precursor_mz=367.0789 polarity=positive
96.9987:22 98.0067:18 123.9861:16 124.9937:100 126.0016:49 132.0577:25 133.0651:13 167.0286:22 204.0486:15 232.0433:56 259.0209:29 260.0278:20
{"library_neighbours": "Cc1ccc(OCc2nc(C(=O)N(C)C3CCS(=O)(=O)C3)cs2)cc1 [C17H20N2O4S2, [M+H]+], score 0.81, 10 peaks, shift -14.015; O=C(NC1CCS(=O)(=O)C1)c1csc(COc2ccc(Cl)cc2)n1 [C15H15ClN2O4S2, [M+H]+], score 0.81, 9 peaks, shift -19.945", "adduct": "[M+H]+", "formula": "C16H18N2O4S2", "fragments": "260.0278 C9H12N2O3S2+, 259.0209 C9H11N2O3S2+, 232.0433 C12H10NO2S+, 167.0286 C7H7N2OS+, 126.0016 C5H4NOS+, 124.9937 C5H3NOS+, 98.0067 C4H4NS+, 96.9987 C4H3NS+", "groups": "amide; sulfone; benzene ring; thiazole", "name": "N-(1,1-dioxo-1lambda6-thiolan-3-yl)-2-[(4-methylphenoxy)methyl]-1,3-thiazole-4-carboxamide", "smiles": "C1C(NC(=O)c2csc(COc3ccc(C)cc3)n2)CCS1(=O)=O", "instrument": "Bruker timsTOF Pro 2", "collision_energy": "40 eV", "ccs": "192.1"}
